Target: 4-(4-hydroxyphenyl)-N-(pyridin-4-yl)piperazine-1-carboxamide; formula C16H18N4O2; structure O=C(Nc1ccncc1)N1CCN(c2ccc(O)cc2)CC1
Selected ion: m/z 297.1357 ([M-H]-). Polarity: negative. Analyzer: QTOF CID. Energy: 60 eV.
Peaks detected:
93.044,"0.03";93.047,"0.18" = C5H5N2-;107.036,"0.14";118.028,"0.03";119.026,"0.03" = C6H3N2O-;120.045,"1.00" = C7H6NO-;121.053,"0.06";122.061,"0.02" = C7H8NO-;183.010,"0.03"
